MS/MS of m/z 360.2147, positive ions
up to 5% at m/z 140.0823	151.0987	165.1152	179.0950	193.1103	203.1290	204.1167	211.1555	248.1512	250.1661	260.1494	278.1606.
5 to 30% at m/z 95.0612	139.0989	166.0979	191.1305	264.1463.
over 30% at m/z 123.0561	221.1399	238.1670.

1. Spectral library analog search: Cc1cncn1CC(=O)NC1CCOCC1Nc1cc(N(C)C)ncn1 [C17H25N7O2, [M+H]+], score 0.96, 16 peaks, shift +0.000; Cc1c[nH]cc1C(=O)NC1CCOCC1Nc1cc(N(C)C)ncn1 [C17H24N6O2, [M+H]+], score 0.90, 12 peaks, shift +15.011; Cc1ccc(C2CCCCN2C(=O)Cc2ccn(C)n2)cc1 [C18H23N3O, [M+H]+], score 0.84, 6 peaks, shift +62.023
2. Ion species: [M+H]+
3. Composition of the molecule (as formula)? C17H25N7O2
4. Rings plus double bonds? 9
5. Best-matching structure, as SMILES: Cc1nccn1CC(=O)NC1CCOCC1Nc1cc(N(C)C)ncn1
6. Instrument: Bruker timsTOF Pro 2
7. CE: 40 eV
8. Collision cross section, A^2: 191.9
